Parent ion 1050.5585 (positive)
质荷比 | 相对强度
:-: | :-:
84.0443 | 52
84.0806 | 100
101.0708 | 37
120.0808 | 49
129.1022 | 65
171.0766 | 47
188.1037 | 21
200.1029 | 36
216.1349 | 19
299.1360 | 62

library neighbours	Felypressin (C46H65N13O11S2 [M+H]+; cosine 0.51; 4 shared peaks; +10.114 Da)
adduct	[M+H]+
formula	C46H75N13O15
precursor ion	C46H76N13O15+
fragments	171.0766 C7H11N2O3+; 129.1022 C6H13N2O+; 120.0808 C8H10N+; 84.0806 C5H10N+; 84.0443 C4H6NO+
smiles	CC(=O)NCC(=O)NC(C)C(=O)NC(CCC(N)=O)C(=O)NC(Cc1ccccc1)C(=O)NC(CO)C(=O)NC(CCCCN)C(=O)NC(C(=O)NC(C)C(=O)NC(C)C(=O)NC(CCCCN)C(=O)O)C(C)O
instrument	Orbitrap ID-X
collision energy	NCE 20/30/60 merged
